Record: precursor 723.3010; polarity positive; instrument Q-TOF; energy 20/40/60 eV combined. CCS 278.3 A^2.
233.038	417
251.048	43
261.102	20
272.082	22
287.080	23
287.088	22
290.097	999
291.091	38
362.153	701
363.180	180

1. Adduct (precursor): [2M+H]+
2. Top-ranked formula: C18H23N3O3S
3. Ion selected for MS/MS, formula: C36H47N6O6S2+
4. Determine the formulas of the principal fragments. 362.153 C18H24N3O3S+, 233.038 C11H9N2O2S+
5. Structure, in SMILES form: COc1ccc(Nc2nc(C(=O)N3CC(C)OCC3(C)C)cs2)cc1
